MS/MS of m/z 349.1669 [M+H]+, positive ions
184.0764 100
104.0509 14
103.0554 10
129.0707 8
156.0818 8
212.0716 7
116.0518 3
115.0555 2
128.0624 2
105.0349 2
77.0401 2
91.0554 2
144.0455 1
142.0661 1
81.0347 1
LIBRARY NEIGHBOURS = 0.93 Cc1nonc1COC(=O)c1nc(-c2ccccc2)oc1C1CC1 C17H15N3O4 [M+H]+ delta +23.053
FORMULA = C20H20N4O2
FRAGMENTS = 184.0764 C12H10NO+; 156.0818 C11H10N+; 104.0509 C7H6N+
SMILES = C#CCCC1(CCNC(=O)c2nc(-c3ccccc3)oc2C2CC2)N=N1
INSTRUMENT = Bruker timsTOF Pro 2
COLLISION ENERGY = 40 eV
CCS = 186.2
